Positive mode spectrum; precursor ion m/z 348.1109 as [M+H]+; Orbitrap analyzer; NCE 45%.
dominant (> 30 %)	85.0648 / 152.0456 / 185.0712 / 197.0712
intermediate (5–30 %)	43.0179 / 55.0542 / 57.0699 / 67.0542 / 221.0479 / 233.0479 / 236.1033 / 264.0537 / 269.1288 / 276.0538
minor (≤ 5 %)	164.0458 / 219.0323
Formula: C17H18ClN3O3
Precursor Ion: C17H19ClN3O3+
Fragments: 197.0712 C12H9N2O+, 185.0712 C11H9N2O+, 152.0456 C6H6N3O2+, 85.0648 C5H9O+, 67.0542 C5H7+
Smiles: O=C1NC2=C(C(=O)N(CC3CCCO3)C2)C(c2ccccc2Cl)N1
